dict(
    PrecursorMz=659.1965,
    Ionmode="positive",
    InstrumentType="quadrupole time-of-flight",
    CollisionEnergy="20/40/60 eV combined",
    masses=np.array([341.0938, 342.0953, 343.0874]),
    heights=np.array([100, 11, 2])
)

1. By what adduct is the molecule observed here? [2M+Na]+
2. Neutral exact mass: 318.1038
3. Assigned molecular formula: C16H18N2O3S
